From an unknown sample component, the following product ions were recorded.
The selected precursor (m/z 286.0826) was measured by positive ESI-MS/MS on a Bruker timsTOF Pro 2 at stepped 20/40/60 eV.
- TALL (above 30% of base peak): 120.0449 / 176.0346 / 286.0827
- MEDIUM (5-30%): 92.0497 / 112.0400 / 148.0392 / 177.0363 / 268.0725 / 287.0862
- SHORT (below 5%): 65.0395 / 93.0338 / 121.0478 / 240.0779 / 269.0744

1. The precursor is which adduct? [M+H]+
2. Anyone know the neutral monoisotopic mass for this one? 285.0750
3. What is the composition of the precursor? C14H12N3O4+
4. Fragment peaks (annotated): 268.0725 C14H10N3O3+, 176.0346 C9H6NO3+, 148.0392 C8H6NO2+, 120.0449 C7H6NO+, 92.0497 C6H6N+
5. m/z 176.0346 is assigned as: C9H6NO3+
6. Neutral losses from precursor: H2O (water) to 268.0725
7. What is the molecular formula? C14H11N3O4
8. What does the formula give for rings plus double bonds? 11
9. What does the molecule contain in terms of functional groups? amide, phenol, benzene ring, pyridine
10. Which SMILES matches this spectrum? Cn1c(=O)oc2c(C(=O)Nc3ccncc3O)cccc21
